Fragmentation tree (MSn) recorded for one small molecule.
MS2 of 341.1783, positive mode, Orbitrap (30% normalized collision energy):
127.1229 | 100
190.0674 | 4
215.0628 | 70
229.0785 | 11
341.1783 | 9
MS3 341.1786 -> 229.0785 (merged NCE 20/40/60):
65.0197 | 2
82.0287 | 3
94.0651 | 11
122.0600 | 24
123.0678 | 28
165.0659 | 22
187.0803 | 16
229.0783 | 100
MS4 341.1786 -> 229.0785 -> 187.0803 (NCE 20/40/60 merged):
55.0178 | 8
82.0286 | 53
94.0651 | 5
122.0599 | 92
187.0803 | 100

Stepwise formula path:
C16H23F2N4O2+ -(C6H12N2)-> C10H11F2N2O2+ -(CNO)-> C9H11F2NO+
Question: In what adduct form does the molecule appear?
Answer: [M+H]+
Question: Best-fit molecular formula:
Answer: C16H22F2N4O2
Question: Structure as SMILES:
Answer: CN1CC2CN(C(=O)NCc3cc(OCC(F)F)ccn3)CC2C1
